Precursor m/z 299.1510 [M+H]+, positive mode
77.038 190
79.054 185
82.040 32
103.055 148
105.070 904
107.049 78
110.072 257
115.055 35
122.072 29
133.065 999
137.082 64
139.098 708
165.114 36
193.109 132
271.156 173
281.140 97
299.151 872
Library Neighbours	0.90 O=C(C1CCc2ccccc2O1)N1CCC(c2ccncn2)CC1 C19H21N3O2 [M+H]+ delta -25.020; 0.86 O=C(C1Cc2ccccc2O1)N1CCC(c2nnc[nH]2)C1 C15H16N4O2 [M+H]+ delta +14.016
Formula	C16H18N4O2
Neutral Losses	CO (carbon monoxide) to 271.156
Diagnostic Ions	77.038 = phenyl
Smiles	O=C(C1CCc2ccccc2O1)N1CCC(c2nnc[nH]2)C1
Name	3-[1-(3,4-dihydro-2H-1-benzopyran-2-carbonyl)pyrrolidin-3-yl]-4H-1,2,4-triazole
Instrument	Bruker timsTOF Pro 2
Collision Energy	stepped 20/40/60 eV
Ccs	169.8
